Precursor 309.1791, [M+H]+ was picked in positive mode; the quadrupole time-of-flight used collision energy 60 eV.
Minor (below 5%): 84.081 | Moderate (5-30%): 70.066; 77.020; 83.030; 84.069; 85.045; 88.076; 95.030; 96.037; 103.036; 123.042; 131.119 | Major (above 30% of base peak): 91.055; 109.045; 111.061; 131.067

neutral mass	308.1712
formula	C14H23F3N2O2
rdbe	3
groups	amide, alcohol, tertiary amine, piperazine, trifluoromethyl
smiles	O=C(C1CCCC(C(F)(F)F)C1)N1CCN(CCO)CC1
